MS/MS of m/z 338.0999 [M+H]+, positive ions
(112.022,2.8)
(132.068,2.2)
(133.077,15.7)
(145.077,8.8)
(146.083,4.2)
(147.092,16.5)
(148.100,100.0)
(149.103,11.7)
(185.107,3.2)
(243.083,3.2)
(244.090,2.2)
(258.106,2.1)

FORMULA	C15H19N3O2S2
PRECURSOR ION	C15H20N3O2S2+
FRAGMENTS	148.100 C9H12N2+, 147.092 C9H11N2+, 145.077 C9H9N2+, 133.077 C8H9N2+
SMILES	CN1CCN(Cc2csc(CS(C)(=O)=O)n2)c2ccccc21
INSTRUMENT	Bruker timsTOF Pro 2
COLLISION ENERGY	40 eV
CCS	166.9
